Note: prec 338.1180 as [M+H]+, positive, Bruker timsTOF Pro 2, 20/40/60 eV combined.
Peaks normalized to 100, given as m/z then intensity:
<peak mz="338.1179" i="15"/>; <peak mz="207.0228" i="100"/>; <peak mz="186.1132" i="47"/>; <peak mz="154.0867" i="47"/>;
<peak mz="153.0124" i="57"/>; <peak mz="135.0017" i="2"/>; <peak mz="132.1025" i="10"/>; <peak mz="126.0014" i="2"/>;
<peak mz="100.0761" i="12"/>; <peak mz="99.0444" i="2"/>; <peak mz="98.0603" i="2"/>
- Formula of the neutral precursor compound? C15H19N3O4S
- How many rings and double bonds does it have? 8
- Functional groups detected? amide, methoxy, morpholine, thiophene, pyrimidine
- SMILES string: COCC1COCCN1C(=O)CCn1cnc2sccc2c1=O
